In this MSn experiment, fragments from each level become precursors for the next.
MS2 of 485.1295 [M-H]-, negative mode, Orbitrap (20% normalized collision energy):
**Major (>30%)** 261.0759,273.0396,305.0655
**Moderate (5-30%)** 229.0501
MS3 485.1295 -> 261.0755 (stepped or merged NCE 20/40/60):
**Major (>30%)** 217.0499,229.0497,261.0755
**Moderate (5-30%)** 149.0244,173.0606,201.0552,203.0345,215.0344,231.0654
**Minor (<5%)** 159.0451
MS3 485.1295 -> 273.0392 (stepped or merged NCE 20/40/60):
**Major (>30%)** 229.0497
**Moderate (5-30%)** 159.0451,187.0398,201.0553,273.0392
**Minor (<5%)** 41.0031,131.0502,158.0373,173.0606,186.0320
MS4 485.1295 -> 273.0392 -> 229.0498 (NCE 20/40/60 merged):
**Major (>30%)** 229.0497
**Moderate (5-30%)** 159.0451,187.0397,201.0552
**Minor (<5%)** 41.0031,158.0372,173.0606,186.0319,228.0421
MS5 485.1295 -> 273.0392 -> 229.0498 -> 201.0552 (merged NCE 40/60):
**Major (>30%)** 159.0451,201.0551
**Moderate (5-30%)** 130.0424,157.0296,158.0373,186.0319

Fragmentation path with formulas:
C21H25O13- -(C7H12O8)-> C14H13O5-
C21H25O13- -(C7H16O7)-> C14H9O6- -(CO2)-> C13H9O4- -(CO)-> C12H9O3-
FORMULA: C21H26O13
CLASS: Organoheterocyclic compounds > Benzoxepines
SMILES: COC1CC(OC(O)C(O)C(O)C(O)C(O)CO)c2c(cc3cc(C)oc(=O)c3c2O)OC1=O
